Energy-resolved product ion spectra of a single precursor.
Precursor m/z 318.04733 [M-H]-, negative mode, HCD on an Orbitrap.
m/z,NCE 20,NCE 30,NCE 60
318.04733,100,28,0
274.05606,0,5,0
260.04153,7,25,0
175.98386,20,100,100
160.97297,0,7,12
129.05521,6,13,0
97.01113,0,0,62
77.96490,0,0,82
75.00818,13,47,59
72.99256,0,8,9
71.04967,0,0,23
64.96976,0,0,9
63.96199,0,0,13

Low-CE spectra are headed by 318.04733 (C12H16NO5S2-); high-CE spectra are headed by 175.98386 (C5H6NO2S2-).
- What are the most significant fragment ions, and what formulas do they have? 260.04153 C10H14NO3S2-, 175.98386 C5H6NO2S2-, 160.97297 C5H5O2S2-, 129.05521 C6H9O3-, 97.01113 C5H5S-, 77.96490 NO2S-, 75.00818 C2H3O3-, 71.04967 C4H7O-
- Suggest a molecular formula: C12H17NO5S2
- SMILES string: Cc1ccsc1S(=O)(=O)N1CCC(OCC(=O)O)CC1
